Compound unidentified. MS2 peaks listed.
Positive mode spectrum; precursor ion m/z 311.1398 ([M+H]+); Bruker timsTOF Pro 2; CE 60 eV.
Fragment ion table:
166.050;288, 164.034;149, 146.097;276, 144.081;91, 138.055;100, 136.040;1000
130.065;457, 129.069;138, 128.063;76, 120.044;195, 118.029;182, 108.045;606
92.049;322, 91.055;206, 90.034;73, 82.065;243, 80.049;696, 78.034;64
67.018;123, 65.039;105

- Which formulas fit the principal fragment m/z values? 136.040 C7H6NO2+; 108.045 C6H6NO+; 80.049 C5H6N+
- Interpret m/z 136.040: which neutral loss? C11H13NO
- Write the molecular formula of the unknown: C18H18N2O3
- Moieties: carboxylic acid, amide, benzene ring, pyridine
- Elucidated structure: Cc1ncc(C(=O)O)cc1C(=O)N1Cc2ccccc2C(C)C1
